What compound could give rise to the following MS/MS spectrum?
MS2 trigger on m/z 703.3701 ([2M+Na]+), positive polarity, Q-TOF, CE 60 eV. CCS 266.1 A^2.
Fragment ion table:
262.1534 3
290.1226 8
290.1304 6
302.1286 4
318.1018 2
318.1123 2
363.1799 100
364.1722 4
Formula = C19H24N4O2
Smiles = n12c(-c3ccccc3)nc(C(=O)NCC(=O)NCC)c1CCCCC2
Name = N-ethyl-2-({3-phenyl-5H,6H,7H,8H,9H-imidazo[1,5-a]azepin-1-yl}formamido)acetamide
